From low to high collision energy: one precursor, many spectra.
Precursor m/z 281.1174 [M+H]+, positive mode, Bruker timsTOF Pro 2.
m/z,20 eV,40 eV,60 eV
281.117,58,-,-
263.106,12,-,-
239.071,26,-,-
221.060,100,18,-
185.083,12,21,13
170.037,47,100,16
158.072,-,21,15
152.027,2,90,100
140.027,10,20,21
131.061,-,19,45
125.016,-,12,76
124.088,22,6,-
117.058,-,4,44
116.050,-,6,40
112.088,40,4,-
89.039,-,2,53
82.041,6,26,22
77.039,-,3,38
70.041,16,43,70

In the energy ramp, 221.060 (C10H10ClN4+) starts as the base peak and 152.027 (C8H7ClN+) ends as it.
MS2 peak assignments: 263.106 C13H16ClN4+; 239.071 C10H12ClN4O+; 221.060 C10H10ClN4+; 185.083 C10H9N4+; 170.037 C8H9ClNO+; 152.027 C8H7ClN+; 140.027 C7H7ClN+; 125.016 C7H6Cl+
Formula: C13H17ClN4O
SMILES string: c1(CNc2cccc(CO)c2Cl)ncnn1C(C)C
Compound: [2-chloro-3-({[1-(propan-2-yl)-1H-1,2,4-triazol-5-yl]methyl}amino)phenyl]methanol
